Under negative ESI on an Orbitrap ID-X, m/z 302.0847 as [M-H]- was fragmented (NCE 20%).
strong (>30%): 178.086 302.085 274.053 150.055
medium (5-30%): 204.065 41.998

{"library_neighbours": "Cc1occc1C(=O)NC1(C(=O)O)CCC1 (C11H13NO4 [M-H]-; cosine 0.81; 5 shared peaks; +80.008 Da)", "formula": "C16H17NO3S", "precursor_ion": "C16H16NO3S-", "smiles": "O=C(Cc1cccs1)NCC1(O)CCOc2ccccc21"}
